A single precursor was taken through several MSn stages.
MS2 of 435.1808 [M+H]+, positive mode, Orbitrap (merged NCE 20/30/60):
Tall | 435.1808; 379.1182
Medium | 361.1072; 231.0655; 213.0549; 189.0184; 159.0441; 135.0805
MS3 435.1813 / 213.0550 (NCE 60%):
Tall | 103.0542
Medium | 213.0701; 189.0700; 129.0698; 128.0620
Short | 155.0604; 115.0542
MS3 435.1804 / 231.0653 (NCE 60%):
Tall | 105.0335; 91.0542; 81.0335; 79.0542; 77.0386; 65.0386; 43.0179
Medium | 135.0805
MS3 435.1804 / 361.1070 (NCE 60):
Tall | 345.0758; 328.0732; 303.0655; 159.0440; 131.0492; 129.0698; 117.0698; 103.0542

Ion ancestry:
C26H27O6+, minus C13H18O3 gives C13H9O3+
C26H27O6+, minus C4H10O gives C22H17O5+
Give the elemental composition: C26H26O6
Chemotaxonomic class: Isoflavonoids / Isoflavans
Identity: 3-(2-Methoxy-4-hydroxyphenyl)-5-hydroxy-8,8-dimethyl-10-prenyl-4H,8H-benzo[1,2-b:5,4-b']dipyran-4-one
Can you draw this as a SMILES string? COc1cc(O)ccc1-c1coc2c(CC=C(C)C)c3c(c(O)c2c1=O)C=CC(C)(C)O3
